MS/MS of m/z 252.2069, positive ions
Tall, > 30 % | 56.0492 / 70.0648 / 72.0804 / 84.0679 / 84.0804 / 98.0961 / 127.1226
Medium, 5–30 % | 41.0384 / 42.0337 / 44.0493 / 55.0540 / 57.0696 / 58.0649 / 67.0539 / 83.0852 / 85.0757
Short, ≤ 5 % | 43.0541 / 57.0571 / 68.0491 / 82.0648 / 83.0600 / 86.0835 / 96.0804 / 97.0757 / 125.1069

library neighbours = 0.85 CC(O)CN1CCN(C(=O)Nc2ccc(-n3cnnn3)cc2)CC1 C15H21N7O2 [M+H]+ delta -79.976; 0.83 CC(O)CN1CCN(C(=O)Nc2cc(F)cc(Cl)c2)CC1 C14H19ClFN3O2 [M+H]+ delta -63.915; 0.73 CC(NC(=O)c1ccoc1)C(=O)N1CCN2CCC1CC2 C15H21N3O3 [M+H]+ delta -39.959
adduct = [M+H]+
neutral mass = 251.1998
formula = C14H25N3O
precursor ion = C14H26N3O+
smiles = O=C(NC1CCCCC1)N1CCN(C2CC2)CC1
instrument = Orbitrap ID-X
collision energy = NCE 60%
